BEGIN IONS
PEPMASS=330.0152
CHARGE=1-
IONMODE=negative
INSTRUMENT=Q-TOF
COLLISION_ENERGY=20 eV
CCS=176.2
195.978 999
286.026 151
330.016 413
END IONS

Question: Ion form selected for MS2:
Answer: [M-H]-
Question: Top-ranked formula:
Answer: C14H9ClF3NO3
Question: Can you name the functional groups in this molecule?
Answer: carboxylic acid; benzene ring; pyridine; trifluoromethyl; aryl chloride
Question: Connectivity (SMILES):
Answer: c1(Cl)cc(C(F)(F)F)cn(Cc2ccc(C(=O)O)cc2)c1=O
